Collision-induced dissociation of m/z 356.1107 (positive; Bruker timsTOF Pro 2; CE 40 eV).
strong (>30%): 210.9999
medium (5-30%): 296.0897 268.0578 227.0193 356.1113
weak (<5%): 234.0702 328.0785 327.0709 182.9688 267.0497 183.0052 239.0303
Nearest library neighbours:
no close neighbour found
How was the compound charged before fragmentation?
[M+H]+
Formula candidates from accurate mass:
C10H16F3N7O2S (-1.1 ppm), C15H21N3O3S2 (+2.8 ppm), C15H13F4N5O (-6.2 ppm), C15H14ClN9 (-7.5 ppm), C20H13N5O2 (-9.9 ppm); 86 CHNOPSFCl formulas within 10 ppm
Elemental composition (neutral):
C15H21N3O3S2
Precursor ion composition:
C15H22N3O3S2+
Enter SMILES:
C(C)N(CC)c1nc2sc(C(=O)NC(C)(C)C(=O)OC)cc2s1
Record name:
methyl 2-{[2-(diethylamino)thieno[2,3-d][1,3]thiazol-5-yl]formamido}-2-methylpropanoate
